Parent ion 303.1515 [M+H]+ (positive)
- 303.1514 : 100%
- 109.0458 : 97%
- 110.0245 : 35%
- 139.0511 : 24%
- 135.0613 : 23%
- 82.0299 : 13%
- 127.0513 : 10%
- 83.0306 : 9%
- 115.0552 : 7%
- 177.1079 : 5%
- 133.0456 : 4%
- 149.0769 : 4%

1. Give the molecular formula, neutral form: C17H19FN2O2
2. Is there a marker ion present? 109.0458 = fluorobenzyl
3. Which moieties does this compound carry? amide; benzene ring; piperidine; aryl fluoride
4. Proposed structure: Cc1cc(C(=O)N2CCCCC2Cc2ccc(F)cc2)on1
5. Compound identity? 2-[(4-fluorophenyl)methyl]-1-(3-methyl-1,2-oxazole-5-carbonyl)piperidine
6. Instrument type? Bruker timsTOF Pro 2
7. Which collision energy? stepped 20/40/60 eV
